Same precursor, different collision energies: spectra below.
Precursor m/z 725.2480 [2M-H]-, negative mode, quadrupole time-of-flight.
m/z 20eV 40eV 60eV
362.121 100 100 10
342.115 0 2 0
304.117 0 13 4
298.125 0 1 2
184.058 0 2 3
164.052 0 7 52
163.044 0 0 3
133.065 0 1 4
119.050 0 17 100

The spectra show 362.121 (C19H18F2NO4-) as the strongest signal at low energy, with 119.050 (C8H7O-) taking its place at high energy.
{"fragments": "362.121 C19H18F2NO4-, 164.052 C9H7FNO-, 119.050 C8H7O-", "formula": "C19H19F2NO4", "smiles": "CC(NC(=O)C(C)c1c(F)cccc1F)c1ccc(OCC(=O)O)cc1"}
